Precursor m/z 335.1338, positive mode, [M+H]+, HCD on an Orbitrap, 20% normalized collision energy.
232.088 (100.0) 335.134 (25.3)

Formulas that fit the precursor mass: C14H22O9 (+0.4 ppm), C16H19FN4OS (+0.5 ppm), C12H24F2O6S (+1.1 ppm), C11H14F4N8 (-3.7 ppm); 32 CHNOPSFCl formulas within 5 ppm
Neutral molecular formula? C16H19FN4OS
Exercise: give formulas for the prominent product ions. 232.088 C12H11FN3O+
Sum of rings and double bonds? 9
SMILES: Cc1cc(C)n(-c2ccc(NC(=O)N3CCSCC3)cc2F)n1
